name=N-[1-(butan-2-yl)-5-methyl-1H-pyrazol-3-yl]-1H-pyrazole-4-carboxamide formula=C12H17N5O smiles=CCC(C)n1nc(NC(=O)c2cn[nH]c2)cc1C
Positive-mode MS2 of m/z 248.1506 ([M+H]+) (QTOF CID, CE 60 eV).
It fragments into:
BIG PEAKS (30-100%):
95.024 [C4H3N2O+], 98.072 [C4H8N3+]
MID-SIZE PEAKS (5-30%):
81.045 [C4H5N2+], 94.041 [C4H4N3+], 174.078 [C8H8N5+]
SMALL PEAKS (0-5%):
68.014, 69.045 [C3H5N2+], 83.049, 96.056 [C4H6N3+], 124.051 [C5H6N3O+]
